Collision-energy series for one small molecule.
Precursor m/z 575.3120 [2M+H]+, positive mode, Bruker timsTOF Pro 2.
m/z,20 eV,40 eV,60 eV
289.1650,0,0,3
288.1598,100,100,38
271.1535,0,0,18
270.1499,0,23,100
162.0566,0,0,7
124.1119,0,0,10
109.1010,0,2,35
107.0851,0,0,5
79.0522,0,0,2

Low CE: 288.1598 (C17H22NO3+) most intense. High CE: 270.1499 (C17H20NO2+) most intense.
1. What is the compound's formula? C17H21NO3
2. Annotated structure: O=C(O)c1cccc(CC(=O)NCC23CCC(CC2)C3)c1
